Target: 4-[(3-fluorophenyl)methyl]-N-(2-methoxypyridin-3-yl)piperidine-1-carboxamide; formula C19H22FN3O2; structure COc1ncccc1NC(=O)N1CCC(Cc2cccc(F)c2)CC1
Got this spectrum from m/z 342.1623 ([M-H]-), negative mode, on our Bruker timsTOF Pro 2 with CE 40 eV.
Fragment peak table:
**+++ (30-100%)** 135.0192 / 109.0456 / 135.0617
**++ (5-30%)** 149.0358 / 342.1626 / 326.1293 / 163.0905 / 108.0324 / 192.1222 / 134.0367 / 133.0484 / 108.0404
**+ (0-5%)** 123.0570 / 107.0243 / 65.9991 / 310.1381 / 311.1403 / 190.1041 / 327.1433
